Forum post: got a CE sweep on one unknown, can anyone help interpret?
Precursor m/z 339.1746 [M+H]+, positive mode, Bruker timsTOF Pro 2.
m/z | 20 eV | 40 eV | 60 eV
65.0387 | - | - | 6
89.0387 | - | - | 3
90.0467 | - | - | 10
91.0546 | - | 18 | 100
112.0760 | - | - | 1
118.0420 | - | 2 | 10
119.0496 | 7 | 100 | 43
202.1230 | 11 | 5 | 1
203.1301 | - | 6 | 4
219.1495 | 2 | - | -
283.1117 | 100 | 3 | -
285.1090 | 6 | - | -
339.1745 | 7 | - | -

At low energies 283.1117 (C13H19N2O3S+) dominates the spectrum; 91.0546 (C7H7+) does so at high energies.
1. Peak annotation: 283.1117 C13H19N2O3S+; 202.1230 C13H16NO+; 119.0496 C8H7O+; 91.0546 C7H7+; 90.0467 C7H6+
2. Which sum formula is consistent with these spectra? C17H26N2O3S
3. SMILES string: CC(C)(C)NS(=O)(=O)Cc1cccc(C(=O)N2CCCCC2)c1
4. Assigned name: N-tert-butyl-1-[3-(piperidine-1-carbonyl)phenyl]methanesulfonamide
